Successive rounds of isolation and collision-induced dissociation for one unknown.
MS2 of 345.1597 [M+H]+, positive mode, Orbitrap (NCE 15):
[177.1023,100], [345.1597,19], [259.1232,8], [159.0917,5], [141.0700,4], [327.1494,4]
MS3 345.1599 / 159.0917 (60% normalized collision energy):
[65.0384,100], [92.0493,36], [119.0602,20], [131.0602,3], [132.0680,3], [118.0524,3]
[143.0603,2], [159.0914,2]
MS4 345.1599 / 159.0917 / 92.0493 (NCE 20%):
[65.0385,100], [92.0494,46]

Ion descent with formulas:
C22H21N2O2+, minus C12H10O2 gives C10H11N2+, minus C4H5N gives C6H6N+
Determine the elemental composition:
C22H20N2O2
Molecular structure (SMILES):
CC1CN(C(=O)Cc2cccc3ccccc23)c2ccccc2NC1=O
